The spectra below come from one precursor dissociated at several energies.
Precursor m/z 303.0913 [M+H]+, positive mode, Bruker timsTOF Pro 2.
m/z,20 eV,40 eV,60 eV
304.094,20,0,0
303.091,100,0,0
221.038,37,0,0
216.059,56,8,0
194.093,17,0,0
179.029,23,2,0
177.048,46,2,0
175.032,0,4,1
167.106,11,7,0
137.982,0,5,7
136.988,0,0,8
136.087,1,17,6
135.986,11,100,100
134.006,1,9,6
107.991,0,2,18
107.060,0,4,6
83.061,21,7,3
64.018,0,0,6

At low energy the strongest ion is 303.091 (C14H15N4O2S+), but at high energy 135.986 (C6H2NOS+) outgrows it.
Q: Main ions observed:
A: 221.038 C10H9N2O2S+; 216.059 C11H10N3S+; 194.093 C9H12N3O2+; 179.029 C8H7N2OS+; 177.048 C9H9N2S+; 136.087 C7H10N3+; 135.986 C6H2NOS+; 107.991 C5H2NS+
Q: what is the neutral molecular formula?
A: C14H14N4O2S
Q: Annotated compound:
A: 2-[2-(1-methyl-1H-pyrazol-4-yl)morpholine-4-carbonyl]thiophene-3-carbonitrile
Q: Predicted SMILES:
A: Cn1cc(C2CN(C(=O)c3sccc3C#N)CCO2)cn1
